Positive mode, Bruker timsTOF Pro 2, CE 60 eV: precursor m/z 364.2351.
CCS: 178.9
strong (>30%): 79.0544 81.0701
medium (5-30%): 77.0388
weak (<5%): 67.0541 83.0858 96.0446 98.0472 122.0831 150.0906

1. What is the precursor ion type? [M+H]+
2. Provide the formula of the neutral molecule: C18H29N5O3
3. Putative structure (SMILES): COCCC1(C(=O)N2CCC(N(C)Cc3cc(=O)[nH]c(N)n3)C2)CCC1
